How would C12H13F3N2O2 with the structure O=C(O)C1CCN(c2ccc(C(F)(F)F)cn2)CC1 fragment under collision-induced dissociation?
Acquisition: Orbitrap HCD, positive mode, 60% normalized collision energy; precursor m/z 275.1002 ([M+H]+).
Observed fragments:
INTENSE | 175.0478 [C7H6F3N2+]
MODERATE | 229.0949 [C11H12F3N2+], 227.0791 [C11H10F3N2+], 201.0634 [C9H8F3N2+], 164.0317, 67.0541 [C5H7+], 55.0542 [C4H7+]
FAINT | 239.0788 [C12H10F3N2+], 213.0635 [C10H8F3N2+], 187.0477 [C8H6F3N2+], 163.0478 [C6H6F3N2+], 148.0368 [C6H5F3N+], 132.0682 [C8H8N2+], 93.0572 [C6H7N+]
